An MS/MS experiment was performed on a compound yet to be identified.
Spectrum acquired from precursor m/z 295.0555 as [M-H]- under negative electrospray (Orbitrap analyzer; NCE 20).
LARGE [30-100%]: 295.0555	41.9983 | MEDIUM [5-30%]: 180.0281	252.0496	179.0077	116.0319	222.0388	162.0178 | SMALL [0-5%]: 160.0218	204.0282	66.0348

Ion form [M-H]-; neutral M computed as 295.0555 + 1.0073 = 296.0628.
5 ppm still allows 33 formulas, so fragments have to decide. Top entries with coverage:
C10H11F3N2O5 +2.6 ppm, 100%
C6H16ClF2N4O3P +3.8 ppm, 83%
C8H16N4O4S2 +5.0 ppm, 88%
Best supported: C10H11F3N2O5, mass error +2.6 ppm, RDBE 5.
Observed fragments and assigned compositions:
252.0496 C9H9F3NO4-, loss of CHNO
222.0388 C8H7F3NO3-, loss of C2H3NO2
204.0282 C8H5F3NO2-, loss of C2H5NO3
179.0077 C5H2F3N2O2-, loss of C5H8O3
41.9983 CNO-, loss of C9H10F3NO4; cyanate
Which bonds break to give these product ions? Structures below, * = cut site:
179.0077 *n1cc(C(F)(F)F)c(=O)[nH]c1=O
Annotated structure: Trifluridine (C10H11F3N2O5), O=c1[nH]c(=O)n(C2CC(O)C(CO)O2)cc1C(F)(F)F
